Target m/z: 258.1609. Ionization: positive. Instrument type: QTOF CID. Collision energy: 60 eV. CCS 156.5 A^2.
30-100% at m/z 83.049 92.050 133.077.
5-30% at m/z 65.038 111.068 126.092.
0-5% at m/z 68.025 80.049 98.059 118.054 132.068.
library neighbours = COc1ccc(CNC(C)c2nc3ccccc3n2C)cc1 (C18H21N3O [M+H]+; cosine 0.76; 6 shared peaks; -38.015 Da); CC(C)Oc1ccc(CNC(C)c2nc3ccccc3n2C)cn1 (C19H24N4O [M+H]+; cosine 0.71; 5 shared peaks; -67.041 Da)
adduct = [M+H]+
formula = C15H19N3O
smiles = Cc1nc2ccccc2n1CCNC(=O)C1CC1C
